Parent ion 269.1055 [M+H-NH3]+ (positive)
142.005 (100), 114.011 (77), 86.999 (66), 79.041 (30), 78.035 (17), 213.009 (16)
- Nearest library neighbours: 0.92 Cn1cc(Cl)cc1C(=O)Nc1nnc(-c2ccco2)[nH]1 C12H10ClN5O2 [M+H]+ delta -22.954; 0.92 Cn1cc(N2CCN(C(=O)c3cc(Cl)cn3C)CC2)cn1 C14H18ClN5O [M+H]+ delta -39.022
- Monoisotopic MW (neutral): 285.1244
- What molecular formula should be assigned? C13H20ClN3O2
- Formula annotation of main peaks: 142.005 C6H5ClNO+, 114.011 C5H5ClN+, 79.041 C5H5N+, 78.035 C5H4N+
- Elucidated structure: CCC(NC(=O)c1cc(Cl)cn1C)(C(N)=O)C(C)C
- Compound: 2-[(4-chloro-1-methyl-1H-pyrrol-2-yl)formamido]-2-ethyl-3-methylbutanamide
- MS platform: Bruker timsTOF Pro 2
- Which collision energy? 60 eV
- CCS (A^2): 167.0
